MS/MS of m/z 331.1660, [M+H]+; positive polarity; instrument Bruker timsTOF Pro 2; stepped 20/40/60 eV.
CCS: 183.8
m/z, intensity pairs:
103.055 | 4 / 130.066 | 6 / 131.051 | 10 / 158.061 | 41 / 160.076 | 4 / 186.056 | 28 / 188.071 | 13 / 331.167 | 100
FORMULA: C18H22N2O4
SMILES: Cc1nc2ccc(O)cc2cc1C(=O)NCC1(CCO)CCOC1
